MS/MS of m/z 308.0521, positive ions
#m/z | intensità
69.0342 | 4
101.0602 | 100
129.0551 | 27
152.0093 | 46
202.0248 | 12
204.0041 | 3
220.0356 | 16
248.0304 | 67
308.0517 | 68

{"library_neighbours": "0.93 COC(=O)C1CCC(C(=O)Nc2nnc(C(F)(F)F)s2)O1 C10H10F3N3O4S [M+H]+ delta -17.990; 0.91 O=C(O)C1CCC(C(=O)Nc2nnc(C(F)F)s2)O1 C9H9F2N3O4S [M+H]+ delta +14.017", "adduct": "[M+H]+", "formula": "C10H11F2N3O4S", "precursor_ion": "C10H12F2N3O4S+", "groups": "ester, amide, methoxy", "smiles": "COC(=O)C1CCC(C(=O)Nc2nnc(C(F)F)s2)O1", "instrument": "Bruker timsTOF Pro 2", "collision_energy": "20 eV", "ccs": "160.1"}
